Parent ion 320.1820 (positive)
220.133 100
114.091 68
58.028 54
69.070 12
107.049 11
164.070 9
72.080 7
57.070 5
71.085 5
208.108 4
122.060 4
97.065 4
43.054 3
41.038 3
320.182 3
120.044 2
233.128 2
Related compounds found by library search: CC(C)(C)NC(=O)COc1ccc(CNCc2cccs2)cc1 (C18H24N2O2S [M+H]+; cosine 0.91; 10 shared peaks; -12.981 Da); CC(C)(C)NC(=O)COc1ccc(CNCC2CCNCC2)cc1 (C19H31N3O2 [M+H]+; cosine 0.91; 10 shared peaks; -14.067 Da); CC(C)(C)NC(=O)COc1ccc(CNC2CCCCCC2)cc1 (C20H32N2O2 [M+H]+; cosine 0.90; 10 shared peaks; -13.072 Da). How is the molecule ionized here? [M+H]+. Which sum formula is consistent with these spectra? C14H21N7O2. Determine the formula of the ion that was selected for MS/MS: C14H22N7O2+. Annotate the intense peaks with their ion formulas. 220.133 C13H18NO2+; 164.070 C9H10NO2+; 122.060 C7H8NO+; 114.091 C6H12NO+; 107.049 C7H7O+; 72.080 C4H10N+; 58.028 C2H4NO+; 57.070 C4H9+. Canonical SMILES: CC(C)(C)NC(=O)COc1ccc(CNn2nnnc2N)cc1. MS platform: Orbitrap ID-X. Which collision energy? merged NCE 20/30/60.
